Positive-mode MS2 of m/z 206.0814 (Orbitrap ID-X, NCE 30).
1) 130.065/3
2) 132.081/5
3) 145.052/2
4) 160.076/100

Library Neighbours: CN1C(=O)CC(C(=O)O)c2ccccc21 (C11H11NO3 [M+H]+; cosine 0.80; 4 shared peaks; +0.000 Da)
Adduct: [M+H]+
Formula: C11H11NO3
Fragments: 160.076 C10H10NO+; 132.081 C9H10N+; 130.065 C9H8N+
Smiles: C1CN(CC(=O)O)C(=O)c2ccccc21
